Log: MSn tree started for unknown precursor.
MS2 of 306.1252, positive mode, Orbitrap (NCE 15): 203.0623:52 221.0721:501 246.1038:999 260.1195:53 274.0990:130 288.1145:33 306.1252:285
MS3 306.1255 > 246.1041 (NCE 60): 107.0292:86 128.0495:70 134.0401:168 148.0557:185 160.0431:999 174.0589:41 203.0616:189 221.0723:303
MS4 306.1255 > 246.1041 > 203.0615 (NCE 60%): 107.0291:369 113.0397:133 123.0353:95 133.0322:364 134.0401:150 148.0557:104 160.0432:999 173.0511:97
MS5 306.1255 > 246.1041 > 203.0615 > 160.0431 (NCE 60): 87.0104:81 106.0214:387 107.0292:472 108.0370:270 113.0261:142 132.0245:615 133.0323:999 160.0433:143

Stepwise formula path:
C15H17FN3O3+ -(C2H4O2)-> C13H13FN3O+ -(C2H5N)-> C11H8FN2O+ -(C2H3O)-> C9H5FN2+
Adduct: [M+H]+
Formula: C15H16FN3O3
Smiles: O=C(OC)C(C)NC(=O)c1cc(C)n(-c2cccc(F)c2)n1
